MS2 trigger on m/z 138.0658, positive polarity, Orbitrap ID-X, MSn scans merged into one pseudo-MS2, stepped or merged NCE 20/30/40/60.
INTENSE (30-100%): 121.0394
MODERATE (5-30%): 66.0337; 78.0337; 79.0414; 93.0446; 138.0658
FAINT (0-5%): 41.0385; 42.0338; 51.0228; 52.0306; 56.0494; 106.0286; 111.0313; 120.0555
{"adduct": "[M+H]+", "fragments": "121.0394 C6H5N2O+; 93.0446 C5H5N2+; 79.0414 C5H5N+; 78.0337 C5H4N+", "formula": "C6H7N3O", "rdbe": "5", "smiles": "NNC(=O)c1ccncc1", "name": "isoniazid"}
